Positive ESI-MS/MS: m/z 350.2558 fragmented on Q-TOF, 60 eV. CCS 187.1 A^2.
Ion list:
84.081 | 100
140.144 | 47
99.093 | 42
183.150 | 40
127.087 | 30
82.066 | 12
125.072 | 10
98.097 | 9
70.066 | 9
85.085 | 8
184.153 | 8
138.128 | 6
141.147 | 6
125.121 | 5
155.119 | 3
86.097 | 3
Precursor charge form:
[M+H]+
Which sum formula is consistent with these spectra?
C18H31N5O2
SMILES:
CC(C)CN1CCC(NC(=O)N2CCN(Cc3ccon3)CC2)CC1
Annotated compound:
N-[1-(2-methylpropyl)piperidin-4-yl]-4-[(1,2-oxazol-3-yl)methyl]piperazine-1-carboxamide
